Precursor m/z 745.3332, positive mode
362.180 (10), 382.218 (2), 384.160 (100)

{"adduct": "[2M+Na]+", "formula": "C20H27NO3S", "instrument": "Bruker timsTOF Pro 2", "collision_energy": "20 eV", "ccs": "264.8"}
